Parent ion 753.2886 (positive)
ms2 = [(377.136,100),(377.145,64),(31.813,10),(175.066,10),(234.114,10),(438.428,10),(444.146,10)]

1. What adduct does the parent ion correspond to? [2M+H]+
2. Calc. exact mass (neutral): 376.1399
3. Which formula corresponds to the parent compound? C20H19F3N2O2
4. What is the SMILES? Cc1cc(C(F)(F)F)ccc1CNC(=O)c1ccc2c(c1)NC(=O)C2(C)C
5. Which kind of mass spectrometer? Bruker timsTOF Pro 2
6. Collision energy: 40 eV
7. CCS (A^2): 251.6
